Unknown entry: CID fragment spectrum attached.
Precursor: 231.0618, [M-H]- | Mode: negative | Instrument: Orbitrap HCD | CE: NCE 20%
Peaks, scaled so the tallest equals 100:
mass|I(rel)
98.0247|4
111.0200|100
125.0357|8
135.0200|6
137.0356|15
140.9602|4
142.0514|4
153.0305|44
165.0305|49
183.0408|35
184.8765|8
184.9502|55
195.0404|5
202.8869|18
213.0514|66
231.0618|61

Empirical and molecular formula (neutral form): C8H12N2O6. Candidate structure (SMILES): O=C1NC2C(O)C(O)C(O)C(CO)N2C1=O. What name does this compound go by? kifunensine.
